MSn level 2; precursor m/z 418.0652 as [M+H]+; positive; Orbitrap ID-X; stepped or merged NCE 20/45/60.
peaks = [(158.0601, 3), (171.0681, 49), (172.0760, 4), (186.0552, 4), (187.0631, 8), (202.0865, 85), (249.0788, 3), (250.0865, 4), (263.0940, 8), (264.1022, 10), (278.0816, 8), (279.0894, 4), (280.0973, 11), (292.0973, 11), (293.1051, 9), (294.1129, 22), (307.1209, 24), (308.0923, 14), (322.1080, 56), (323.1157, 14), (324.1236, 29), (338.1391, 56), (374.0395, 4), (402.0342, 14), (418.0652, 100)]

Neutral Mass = 417.0576
Formula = C20H20BrNO4
Class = Benzylisoquinolines
Name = 1-(2-bromo-4,5-dimethoxybenzyl)-6,7-dimethoxyisoquinoline
Smiles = COc1cc(Br)c(Cc2nccc3cc(OC)c(OC)cc23)cc1OC
